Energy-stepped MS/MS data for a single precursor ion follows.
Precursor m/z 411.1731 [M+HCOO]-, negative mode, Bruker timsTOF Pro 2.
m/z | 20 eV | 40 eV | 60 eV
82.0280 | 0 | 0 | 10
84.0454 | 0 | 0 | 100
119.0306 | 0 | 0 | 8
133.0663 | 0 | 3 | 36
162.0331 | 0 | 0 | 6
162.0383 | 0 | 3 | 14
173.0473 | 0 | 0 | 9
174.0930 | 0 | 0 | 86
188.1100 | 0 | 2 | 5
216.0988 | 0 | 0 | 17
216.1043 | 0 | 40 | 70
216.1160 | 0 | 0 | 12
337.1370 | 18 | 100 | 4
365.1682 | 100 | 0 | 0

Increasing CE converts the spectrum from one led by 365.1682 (C22H22FN2O2-) to one led by 84.0454 (C4H6NO-).
1. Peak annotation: 365.1682 C22H22FN2O2-; 337.1370 C20H18FN2O2-; 84.0454 C4H6NO-
2. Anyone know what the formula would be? C22H23FN2O2
3. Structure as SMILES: O=C(NC1(c2ccc(F)cc2)CCC1)c1cccc(CN2CCCC2=O)c1
